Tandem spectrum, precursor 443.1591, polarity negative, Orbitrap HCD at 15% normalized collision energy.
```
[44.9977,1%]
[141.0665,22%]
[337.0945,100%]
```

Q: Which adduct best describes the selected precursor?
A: [M+HCOO]-
Q: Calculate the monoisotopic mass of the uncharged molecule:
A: 398.1608
Q: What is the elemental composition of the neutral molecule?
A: C19H27ClN2O5
Q: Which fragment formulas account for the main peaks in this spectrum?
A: 337.0945 C16H18ClN2O4-, 141.0665 C6H9N2O2-
Q: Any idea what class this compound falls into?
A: Hybrid peptides
Q: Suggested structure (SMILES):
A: O=C(NC(C(=O)NC(CC(=O)OC)c1ccc(Cl)cc1)C(C)C)OC(C)C
Q: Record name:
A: (S,S)-Valifenalate
